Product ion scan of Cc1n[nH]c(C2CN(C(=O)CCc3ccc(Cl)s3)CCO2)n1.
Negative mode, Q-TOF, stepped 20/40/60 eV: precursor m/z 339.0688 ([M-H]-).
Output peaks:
- big peaks: 167.094
- mid-size peaks: 95.050,96.057,108.057,121.052,122.060,137.084,339.069
- small peaks: 303.092
Collision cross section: 177.6
